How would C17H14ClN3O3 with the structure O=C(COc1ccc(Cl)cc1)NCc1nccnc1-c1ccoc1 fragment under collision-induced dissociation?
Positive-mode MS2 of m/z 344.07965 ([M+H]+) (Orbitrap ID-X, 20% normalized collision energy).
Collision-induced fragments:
Strong: 344.07983	159.05528
Medium: 216.07713	131.06038
Weak: 326.06937	188.08194	176.08208
